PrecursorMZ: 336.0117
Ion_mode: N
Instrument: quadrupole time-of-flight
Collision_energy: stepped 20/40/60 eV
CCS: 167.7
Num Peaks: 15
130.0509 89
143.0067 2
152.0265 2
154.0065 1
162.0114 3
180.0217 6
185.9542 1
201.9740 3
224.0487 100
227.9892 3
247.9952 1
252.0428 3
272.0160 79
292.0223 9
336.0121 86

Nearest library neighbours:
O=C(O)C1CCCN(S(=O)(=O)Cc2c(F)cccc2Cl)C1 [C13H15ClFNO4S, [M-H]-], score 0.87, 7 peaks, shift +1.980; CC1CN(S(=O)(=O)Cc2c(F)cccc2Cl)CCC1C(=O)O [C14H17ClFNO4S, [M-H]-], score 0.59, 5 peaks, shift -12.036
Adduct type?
[M-H]-
Candidate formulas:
C12H13ClFNO5S (+0.8 ppm), C9H14ClF2NO6S (-2.6 ppm), C19H6F3NS (+5.0 ppm), C16H5ClFN5O (+6.9 ppm), C6H11ClF3N7S2 (+9.4 ppm); 102 CHNOPSFCl formulas within 10 ppm
Elemental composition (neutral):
C12H13ClFNO5S
Can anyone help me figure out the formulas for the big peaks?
292.0223 C11H12ClFNO3S-; 201.9740 C7H5ClNO2S-; 130.0509 C5H8NO3-
Substructures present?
carboxylic acid; sulfonamide; benzene ring; morpholine; aryl fluoride; aryl chloride
What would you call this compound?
4-[(2-chloro-6-fluorophenyl)methanesulfonyl]morpholine-2-carboxylic acid
Which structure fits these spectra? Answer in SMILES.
O=C(O)C1CN(S(=O)(=O)Cc2c(F)cccc2Cl)CCO1
